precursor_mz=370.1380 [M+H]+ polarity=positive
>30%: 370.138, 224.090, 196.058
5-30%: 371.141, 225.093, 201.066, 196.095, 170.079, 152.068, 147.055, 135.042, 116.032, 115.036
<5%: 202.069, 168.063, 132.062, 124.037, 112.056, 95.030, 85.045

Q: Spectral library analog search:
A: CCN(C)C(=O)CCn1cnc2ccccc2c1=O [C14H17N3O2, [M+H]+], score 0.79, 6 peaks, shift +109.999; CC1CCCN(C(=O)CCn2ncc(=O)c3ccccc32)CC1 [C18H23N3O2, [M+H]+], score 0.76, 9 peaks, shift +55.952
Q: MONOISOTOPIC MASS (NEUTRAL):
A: 369.1300
Q: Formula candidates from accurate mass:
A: C12H21F6N3OS (-0.6 ppm), C12H22ClF2N7S (-1.8 ppm), C17H18F3N3O3 (+1.9 ppm), C11H21ClFN7O4 (-5.5 ppm), C9H19F4N5O6 (+9.7 ppm); 94 CHNOPSFCl formulas within 10 ppm
Q: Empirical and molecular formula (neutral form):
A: C17H18F3N3O3
Q: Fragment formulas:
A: 224.090 C9H13F3NO2+, 201.066 C11H9N2O2+, 196.058 C7H9F3NO2+, 152.068 C6H9F3N+, 115.036 C6H5F2+
Q: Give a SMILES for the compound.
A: O=C(CCn1cnc2ccccc2c1=O)N1CCCC(O)(C(F)(F)F)C1
Q: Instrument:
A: Bruker timsTOF Pro 2
Q: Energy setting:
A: stepped 20/40/60 eV
Q: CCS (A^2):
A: 180.0
